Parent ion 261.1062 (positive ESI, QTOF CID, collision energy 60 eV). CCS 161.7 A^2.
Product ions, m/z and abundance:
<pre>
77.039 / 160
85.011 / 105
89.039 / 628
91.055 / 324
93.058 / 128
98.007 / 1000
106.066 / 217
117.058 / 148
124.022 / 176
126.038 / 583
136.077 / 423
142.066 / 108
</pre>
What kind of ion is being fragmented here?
[M+H]+
MS2 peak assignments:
136.077 C8H10NO+, 126.038 C6H8NS+, 98.007 C4H4NS+, 91.055 C7H7+, 89.039 C7H5+
Fragment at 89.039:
C7H5+
Characteristic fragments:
91.055 = benzyl/tropylium; 77.039 = phenyl
Chemical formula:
C14H16N2OS
Unsaturation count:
8
Putative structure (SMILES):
OCc1cccc(NCc2cnc(C3CC3)s2)c1
Which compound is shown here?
(3-{[(2-cyclopropyl-1,3-thiazol-5-yl)methyl]amino}phenyl)methanol
